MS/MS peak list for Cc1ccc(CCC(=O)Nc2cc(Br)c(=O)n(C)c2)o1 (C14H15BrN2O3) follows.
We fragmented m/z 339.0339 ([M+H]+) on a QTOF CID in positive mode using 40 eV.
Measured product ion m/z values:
{339.0369, 10}, {242.9763, 19}, {228.9610, 28}, {203.9758, 29}, {202.9815, 100}, {201.9741, 17}, {187.9579, 8}, {186.9468, 5}, {165.0656, 23}, {124.0635, 25}, {108.0441, 4}, {96.0690, 5}, {95.0494, 67}
